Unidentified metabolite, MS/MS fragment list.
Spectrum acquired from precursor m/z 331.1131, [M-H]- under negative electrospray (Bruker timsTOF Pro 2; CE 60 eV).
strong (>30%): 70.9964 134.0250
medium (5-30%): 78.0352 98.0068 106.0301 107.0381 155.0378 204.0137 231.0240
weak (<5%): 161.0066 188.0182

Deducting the [M-H]- adduct from the precursor gives 331.1131 + 1.0073 = 332.1204 Da.
Exam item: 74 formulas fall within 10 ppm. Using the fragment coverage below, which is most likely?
C10H20N8OS2 +0.7 ppm, 96%
C14H21FN2O4S -0.7 ppm, 93%
C17H20N2O3S +2.7 ppm, 100%
C12H21ClN6OS +5.3 ppm, 99%
Candidate C17H20N2O3S preferred (+2.7 ppm, RDBE 9); candidates such as C12H21ClN6OS achieve the same coverage only with more heteroatom kinds.
Consistent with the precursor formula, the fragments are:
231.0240 C11H7N2O2S-, loss of C6H12O
134.0250 C7H4NO2-, loss of C10H15NOS
106.0301 C6H4NO-, loss of C11H15NO2S
98.0068 C4H4NS-, loss of C13H15NO3
78.0352 C5H4N-, loss of C12H15NO3S
Substructure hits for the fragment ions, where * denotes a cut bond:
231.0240 *Oc1ccc(NC(=O)c2scnc2C)cc1
134.0250 *Oc1ccc(NC(*)=O)cc1
106.0301 *Nc1ccc(O*)cc1
98.0068 *c1scnc1C
Candidate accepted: Cc1ncsc1C(=O)Nc1ccc(OC2CCCCC2O)cc1, C17H20N2O3S.
